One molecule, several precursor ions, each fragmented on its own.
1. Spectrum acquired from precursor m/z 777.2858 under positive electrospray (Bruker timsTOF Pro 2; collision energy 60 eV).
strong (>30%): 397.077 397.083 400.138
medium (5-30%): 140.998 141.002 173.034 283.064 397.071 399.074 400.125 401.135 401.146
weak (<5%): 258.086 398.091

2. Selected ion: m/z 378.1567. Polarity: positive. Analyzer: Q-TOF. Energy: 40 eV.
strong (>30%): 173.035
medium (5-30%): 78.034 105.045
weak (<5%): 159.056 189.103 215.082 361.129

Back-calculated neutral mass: 377.1483 from 777.2858 as [2M+Na]+; 377.1494 from 378.1567 as [M+H]+.
Formula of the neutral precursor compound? C20H19N5O3
Write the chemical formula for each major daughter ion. from the [2M+Na]+ precursor, 400.138 C20H19N5NaO3+; 173.034 C9H5N2O2+
Which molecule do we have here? N-[5-carbamoyl-2-(pyrrolidin-1-yl)phenyl]-4-oxo-4H-pyrido[1,2-a]pyrimidine-3-carboxamide
Compound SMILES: NC(=O)c1ccc(N2CCCC2)c(NC(=O)c2cnc3ccccn3c2=O)c1
